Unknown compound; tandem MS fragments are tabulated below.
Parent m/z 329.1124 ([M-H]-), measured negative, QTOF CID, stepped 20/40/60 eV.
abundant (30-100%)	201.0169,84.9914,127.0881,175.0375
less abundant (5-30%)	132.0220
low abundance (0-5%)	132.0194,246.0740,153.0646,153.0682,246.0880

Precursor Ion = C15H16F3N2O3-
Formula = C15H17F3N2O3
Groups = amide, benzene ring, trifluoromethyl
Smiles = CN(CC(=O)NC1CC1)C(=O)Cc1ccc(OC(F)(F)F)cc1
Name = N-cyclopropyl-2-{N-methyl-2-[4-(trifluoromethoxy)phenyl]acetamido}acetamide
